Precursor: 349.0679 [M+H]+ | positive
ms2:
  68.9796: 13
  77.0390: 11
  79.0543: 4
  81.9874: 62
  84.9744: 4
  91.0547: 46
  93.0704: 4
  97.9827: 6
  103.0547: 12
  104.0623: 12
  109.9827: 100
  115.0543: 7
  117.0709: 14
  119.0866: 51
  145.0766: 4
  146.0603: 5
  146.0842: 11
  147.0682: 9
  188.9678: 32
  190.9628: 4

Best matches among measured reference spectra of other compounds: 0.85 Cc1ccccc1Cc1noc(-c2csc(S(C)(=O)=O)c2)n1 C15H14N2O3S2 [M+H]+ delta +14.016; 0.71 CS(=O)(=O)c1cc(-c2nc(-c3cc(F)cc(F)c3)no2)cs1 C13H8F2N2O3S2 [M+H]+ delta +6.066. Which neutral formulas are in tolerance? C16H16N2O3S2 (+1.1 ppm), C11H18ClFO9 (-4.9 ppm), C15H13ClN4O4 (-5.5 ppm), C12H16N2O8S (-6.1 ppm), C11H20ClF2N2O2PS (-9.6 ppm); 125 CHNOPSFCl formulas within 10 ppm. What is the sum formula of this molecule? C16H16N2O3S2. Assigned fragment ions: 119.0866 C9H11+, 117.0709 C9H9+, 103.0547 C8H7+, 91.0547 C7H7+, 81.9874 C4H2S+. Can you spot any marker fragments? 91.0547 = benzyl/tropylium, 77.0390 = phenyl. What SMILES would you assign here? Cc1ccc(C)c(Cc2noc(-c3csc(S(C)(=O)=O)c3)n2)c1. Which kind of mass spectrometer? Bruker timsTOF Pro 2. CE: 60 eV. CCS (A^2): 182.6.
